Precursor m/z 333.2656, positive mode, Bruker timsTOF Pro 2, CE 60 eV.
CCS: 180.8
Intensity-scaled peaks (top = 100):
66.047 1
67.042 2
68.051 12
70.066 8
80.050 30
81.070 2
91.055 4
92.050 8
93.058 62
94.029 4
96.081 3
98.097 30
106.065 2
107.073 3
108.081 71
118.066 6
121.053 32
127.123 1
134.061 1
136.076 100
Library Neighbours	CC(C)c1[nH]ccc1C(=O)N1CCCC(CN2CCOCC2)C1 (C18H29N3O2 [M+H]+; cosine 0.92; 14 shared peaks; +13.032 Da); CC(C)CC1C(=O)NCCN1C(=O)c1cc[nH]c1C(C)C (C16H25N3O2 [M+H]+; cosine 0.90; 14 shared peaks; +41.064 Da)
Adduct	[M+H]+
Formula	C19H32N4O
Name	2-methyl-1-(1-methylpiperidin-4-yl)-4-[2-(propan-2-yl)-1H-pyrrole-3-carbonyl]piperazine
Smiles	CC(C)c1[nH]ccc1C(=O)N1CCN(C2CCN(C)CC2)C(C)C1
